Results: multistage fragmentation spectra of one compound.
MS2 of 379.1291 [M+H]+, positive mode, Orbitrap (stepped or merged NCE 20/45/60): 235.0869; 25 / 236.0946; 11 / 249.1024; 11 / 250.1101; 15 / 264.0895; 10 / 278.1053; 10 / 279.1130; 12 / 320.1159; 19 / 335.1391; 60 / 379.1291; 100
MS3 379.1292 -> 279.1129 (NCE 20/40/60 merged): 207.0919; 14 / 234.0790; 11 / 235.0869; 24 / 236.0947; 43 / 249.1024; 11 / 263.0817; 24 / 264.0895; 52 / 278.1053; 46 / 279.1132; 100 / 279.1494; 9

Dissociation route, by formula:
C21H19N2O5+ -(C4H4O3)-> C17H15N2O2+
FORMULA: C21H18N2O5
NP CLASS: Alkaloids / Tryptophan alkaloids / Pyrroloquinoline alkaloids
SMILES: CCC1(O)C(=O)OCc2c1cc1n(c2=O)Cc2cc3c(OC)cccc3nc2-1
NAME: 9-Methoxycamptothecin
